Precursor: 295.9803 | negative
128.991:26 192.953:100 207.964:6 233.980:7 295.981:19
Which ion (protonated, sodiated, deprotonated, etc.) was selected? [M-H]-. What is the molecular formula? C9H9ClFNO5S. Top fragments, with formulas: 233.980 C8H6ClFNO2S-; 192.953 C6H3ClFO2S-; 128.991 C6H3ClF-. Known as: (2R)-2-(3-chloro-4-fluorobenzenesulfonamido)-3-hydroxypropanoic acid. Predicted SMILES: c1c(S(=O)(=O)NC(CO)C(=O)O)ccc(F)c1Cl. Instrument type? Bruker timsTOF Pro 2. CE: 20/40/60 eV combined. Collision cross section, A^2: 156.2.
